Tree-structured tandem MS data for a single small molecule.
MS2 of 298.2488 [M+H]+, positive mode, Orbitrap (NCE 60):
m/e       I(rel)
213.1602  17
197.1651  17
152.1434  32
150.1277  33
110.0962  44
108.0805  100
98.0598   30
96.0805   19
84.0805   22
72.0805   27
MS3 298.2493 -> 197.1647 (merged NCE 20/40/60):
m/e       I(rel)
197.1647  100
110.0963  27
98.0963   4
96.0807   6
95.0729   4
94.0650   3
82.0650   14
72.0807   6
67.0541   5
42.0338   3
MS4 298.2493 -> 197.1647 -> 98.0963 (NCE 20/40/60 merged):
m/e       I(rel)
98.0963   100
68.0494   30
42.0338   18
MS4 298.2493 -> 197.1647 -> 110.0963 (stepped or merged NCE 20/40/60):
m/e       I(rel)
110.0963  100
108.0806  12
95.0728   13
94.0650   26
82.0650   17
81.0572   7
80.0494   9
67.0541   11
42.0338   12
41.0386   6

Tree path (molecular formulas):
C16H32N3O2+ -(C5H11NO)-> C11H21N2O+ -(C5H9NO)-> C6H12N+
C16H32N3O2+ -(C5H11NO)-> C11H21N2O+ -(C4H9NO)-> C7H12N+
formula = C16H31N3O2
smiles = CC(C)NC(=O)CN1CCC(O)(CN2CCCCC2)CC1
